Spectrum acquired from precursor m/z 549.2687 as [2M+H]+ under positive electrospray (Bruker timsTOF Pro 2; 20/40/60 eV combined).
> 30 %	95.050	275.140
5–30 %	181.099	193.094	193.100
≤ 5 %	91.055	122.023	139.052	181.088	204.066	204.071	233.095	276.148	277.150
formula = C15H18N2O3
precursor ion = C30H37N4O6+
name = 6-hydroxy-N-[(5-methylfuran-2-yl)methyl]-N-(propan-2-yl)pyridine-3-carboxamide
smiles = Cc1ccc(CN(C(=O)c2ccc(O)nc2)C(C)C)o1
